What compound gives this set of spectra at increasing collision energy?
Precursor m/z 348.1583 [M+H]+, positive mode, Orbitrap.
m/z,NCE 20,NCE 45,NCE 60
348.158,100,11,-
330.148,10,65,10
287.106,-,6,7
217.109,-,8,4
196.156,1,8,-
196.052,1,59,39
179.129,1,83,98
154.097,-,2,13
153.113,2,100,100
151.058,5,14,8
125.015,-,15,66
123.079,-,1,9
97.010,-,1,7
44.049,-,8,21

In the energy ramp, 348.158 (C17H23ClN5O+) starts as the base peak and 153.113 (C7H13N4+) ends as it.
Which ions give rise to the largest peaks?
330.148 C17H21ClN5+; 196.052 C10H11ClNO+; 179.129 C9H15N4+; 153.113 C7H13N4+; 125.015 C7H6Cl+; 44.049 C2H6N+
Formula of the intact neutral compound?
C17H22ClN5O
SMILES:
Cc1cc(N(C)C)nc(NCCNC(=O)Cc2ccc(Cl)cc2)n1
